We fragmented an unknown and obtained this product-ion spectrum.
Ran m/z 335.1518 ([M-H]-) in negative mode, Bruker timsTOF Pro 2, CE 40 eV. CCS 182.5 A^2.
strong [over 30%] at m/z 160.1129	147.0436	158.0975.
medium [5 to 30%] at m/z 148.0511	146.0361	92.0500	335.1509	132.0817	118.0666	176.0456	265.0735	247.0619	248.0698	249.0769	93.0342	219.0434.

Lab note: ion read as [M-H]-, so M = 335.1518 + 1.0073 = 336.1591 Da.
formula_candidates=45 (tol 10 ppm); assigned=C19H20N4O2; error=+1.3 ppm; rdbe=12
Key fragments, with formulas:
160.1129 C11H14N-, loss of C8H5N3O2
158.0975 C11H12N-, loss of C8H7N3O2
148.0511 C7H6N3O-, loss of C12H13NO
146.0361 C7H4N3O-, loss of C12H15NO
132.0817 C9H10N-, loss of C10H9N3O2
118.0666 C8H8N-, loss of C11H11N3O2
92.0500 C6H6N-, loss of C13H13N3O2
Bond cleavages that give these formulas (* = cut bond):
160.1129 *N(CC1CCC1)c1ccccc1
158.0975 *N(CC1CCC1)c1ccccc1
148.0511 *c1cnc2c(cnn2C)c1O
146.0361 *c1cnc2c(cnn2C)c1O
This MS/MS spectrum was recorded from Cn1ncc2c(O)c(C(=O)N(CC3CCC3)c3ccccc3)cnc21, which has the formula C19H20N4O2.
